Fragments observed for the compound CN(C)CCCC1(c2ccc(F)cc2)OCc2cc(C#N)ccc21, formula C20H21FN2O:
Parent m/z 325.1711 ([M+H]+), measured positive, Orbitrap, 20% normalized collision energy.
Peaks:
Major [30-100%]: 325.1709 [C20H22FN2O+] | Moderate [5-30%]: 109.0446 [C7H6F+], 262.1024 [C18H13FN+] | Minor [0-5%]: 116.0493 [C8H6N+], 280.1131 [C18H15FNO+]
